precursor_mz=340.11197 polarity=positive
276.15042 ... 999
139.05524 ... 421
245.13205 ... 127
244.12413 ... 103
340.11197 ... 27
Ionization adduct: [M+H]+. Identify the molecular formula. C15H18FN3O3S. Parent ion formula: C15H19FN3O3S+. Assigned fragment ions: 139.05524 C8H8FO+. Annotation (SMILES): COc1ccc(CS(=O)(=O)c2nnc3n2CCCCC3)cc1F. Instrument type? Orbitrap ID-X. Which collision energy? 20% (normalized).
